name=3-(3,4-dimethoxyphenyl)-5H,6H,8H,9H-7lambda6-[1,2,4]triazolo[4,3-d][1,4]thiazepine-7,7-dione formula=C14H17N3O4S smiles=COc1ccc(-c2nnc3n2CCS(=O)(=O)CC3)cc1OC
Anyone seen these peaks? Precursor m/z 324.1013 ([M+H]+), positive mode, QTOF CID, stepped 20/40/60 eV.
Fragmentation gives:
```text
120.045; 3
148.039; 5
159.080; 2
164.071; 4
174.062; 3
175.075; 2
186.102; 4 [C11H12N3+]
187.109; 2
188.082; 10 [C10H10N3O+]
214.097; 3 [C12H12N3O+]
215.105; 4
216.077; 20 [C11H10N3O2+]
216.113; 6 [C12H14N3O+]
232.108; 9 [C12H14N3O2+]
242.093; 6 [C13H12N3O2+]
244.108; 28 [C13H14N3O2+]
258.124; 11 [C14H16N3O2+]
260.139; 5 [C14H18N3O2+]
308.070; 8 [C13H14N3O4S+]
324.102; 100 [C14H18N3O4S+]
```
CCS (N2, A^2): 176.3
